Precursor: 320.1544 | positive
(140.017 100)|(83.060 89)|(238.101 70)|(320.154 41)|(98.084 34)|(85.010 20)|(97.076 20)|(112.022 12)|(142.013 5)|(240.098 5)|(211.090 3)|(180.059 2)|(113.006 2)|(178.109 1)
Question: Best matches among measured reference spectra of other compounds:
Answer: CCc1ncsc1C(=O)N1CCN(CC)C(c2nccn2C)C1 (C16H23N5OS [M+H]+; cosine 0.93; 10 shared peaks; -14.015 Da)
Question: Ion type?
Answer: [M+H]+
Question: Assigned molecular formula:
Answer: C15H21N5OS
Question: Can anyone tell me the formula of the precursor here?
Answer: C15H22N5OS+
Question: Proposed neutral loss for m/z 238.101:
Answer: C4H6N2
Question: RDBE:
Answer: 8
Question: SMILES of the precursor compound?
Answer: C1CN(C)C(c2nccn2C)CN1C(=O)c1scnc1CC
Question: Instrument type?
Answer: Bruker timsTOF Pro 2
Question: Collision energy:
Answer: stepped 20/40/60 eV
Question: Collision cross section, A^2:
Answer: 171.4
